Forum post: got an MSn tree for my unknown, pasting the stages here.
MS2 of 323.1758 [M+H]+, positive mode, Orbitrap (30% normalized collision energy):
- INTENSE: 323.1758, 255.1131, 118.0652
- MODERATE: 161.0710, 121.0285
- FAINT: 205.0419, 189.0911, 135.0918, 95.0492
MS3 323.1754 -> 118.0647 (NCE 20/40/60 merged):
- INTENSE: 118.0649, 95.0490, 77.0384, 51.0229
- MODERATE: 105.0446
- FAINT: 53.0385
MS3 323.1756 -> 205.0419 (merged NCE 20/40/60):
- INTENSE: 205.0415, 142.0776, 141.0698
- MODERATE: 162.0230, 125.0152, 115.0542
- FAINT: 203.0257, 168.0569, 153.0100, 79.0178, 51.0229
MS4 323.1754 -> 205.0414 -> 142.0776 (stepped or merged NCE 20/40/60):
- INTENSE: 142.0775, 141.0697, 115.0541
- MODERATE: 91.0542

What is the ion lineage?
C20H23N2O2+ -(C12H15NO2)-> C8H8N+
{"formula": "C20H22N2O2", "smiles": "c1(C(=O)NN=C(C)c2ccccc2)ccc(OC2CCCC2)cc1"}
